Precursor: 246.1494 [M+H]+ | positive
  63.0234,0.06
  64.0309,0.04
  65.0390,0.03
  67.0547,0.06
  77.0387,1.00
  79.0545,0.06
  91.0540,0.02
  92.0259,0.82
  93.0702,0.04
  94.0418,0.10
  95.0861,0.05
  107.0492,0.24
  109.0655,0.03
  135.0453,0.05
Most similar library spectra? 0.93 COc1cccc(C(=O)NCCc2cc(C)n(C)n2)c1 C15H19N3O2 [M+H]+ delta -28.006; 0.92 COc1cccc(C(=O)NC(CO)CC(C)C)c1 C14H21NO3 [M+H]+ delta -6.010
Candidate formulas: C15H19NO2 (+2.2 ppm), C12H20FNO3 (-2.4 ppm), C8H16FN7O (+8.5 ppm); 6 CHNOPSFCl formulas within 10 ppm
MolecularFormula: C15H19NO2
Fragmentation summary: 107.0492 C7H7O+, 95.0861 C7H11+, 94.0418 C6H6O+, 92.0259 C6H4O+, 79.0545 C6H7+, 77.0387 C6H5+, 67.0547 C5H7+, 63.0234 C5H3+
What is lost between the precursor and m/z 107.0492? C8H13NO
Any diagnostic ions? 135.0453 = methylenedioxybenzyl or methoxybenzoyl, 77.0387 = phenyl
Enter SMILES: COc1cccc(C(=O)NC2CCCC3CC32)c1
Instrument: Bruker timsTOF Pro 2
Collision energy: 60 eV
Collision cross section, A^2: 156.7
